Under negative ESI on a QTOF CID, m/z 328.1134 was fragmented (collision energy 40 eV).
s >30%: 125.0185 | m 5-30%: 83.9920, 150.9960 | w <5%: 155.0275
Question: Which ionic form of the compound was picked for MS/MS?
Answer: [M-H]-
Question: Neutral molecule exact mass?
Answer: 329.1198
Question: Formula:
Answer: C17H19N3O2S
Question: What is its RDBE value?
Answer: 10
Question: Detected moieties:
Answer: urea, benzene ring, thiazole
Question: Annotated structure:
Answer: O=C(Nc1nc2c(s1)COCC2)NC(c1ccccc1)C1CC1
